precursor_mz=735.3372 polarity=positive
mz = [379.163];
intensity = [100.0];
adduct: [2M+Na]+
neutral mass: 356.1736
formula: C20H24N2O4
precursor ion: C40H48N4NaO8+
fragments: 379.163 C20H24N2NaO4+
instrument: Bruker timsTOF Pro 2
collision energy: 20 eV
ccs: 265.2
